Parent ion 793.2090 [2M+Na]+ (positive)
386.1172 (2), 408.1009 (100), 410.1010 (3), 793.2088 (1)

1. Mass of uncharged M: 385.1096
2. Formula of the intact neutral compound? C19H19N3O4S
3. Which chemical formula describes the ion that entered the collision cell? C38H38N6NaO8S2+
4. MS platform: Bruker timsTOF Pro 2
5. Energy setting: stepped 20/40/60 eV
6. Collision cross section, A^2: 255.3
